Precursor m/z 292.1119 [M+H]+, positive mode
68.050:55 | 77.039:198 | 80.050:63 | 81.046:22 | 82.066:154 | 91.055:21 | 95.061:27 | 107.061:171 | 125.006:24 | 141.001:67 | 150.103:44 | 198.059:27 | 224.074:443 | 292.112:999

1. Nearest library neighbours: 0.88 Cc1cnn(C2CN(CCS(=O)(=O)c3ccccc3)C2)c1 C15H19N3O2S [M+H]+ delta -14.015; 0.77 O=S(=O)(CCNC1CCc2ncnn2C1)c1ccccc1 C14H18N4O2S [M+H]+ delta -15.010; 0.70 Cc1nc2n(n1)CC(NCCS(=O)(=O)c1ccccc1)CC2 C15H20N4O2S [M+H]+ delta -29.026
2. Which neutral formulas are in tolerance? C10H20ClF2NO4 (-0.9 ppm), C14H17N3O2S (+1.6 ppm), C8H20Cl2FN5O (+5.9 ppm); 36 CHNOPSFCl formulas within 10 ppm
3. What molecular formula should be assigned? C14H17N3O2S
4. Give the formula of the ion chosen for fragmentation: C14H18N3O2S+
5. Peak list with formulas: 224.074 C11H14NO2S+, 141.001 C6H5O2S+, 107.061 C6H7N2+, 82.066 C5H8N+, 77.039 C6H5+
6. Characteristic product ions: 77.039 = phenyl
7. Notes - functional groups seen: sulfone; tertiary amine; benzene ring; pyrazole
8. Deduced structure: O=S(=O)(CCN1CC(n2cccn2)C1)c1ccccc1
9. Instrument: Bruker timsTOF Pro 2
10. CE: stepped 20/40/60 eV
11. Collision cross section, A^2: 168.2
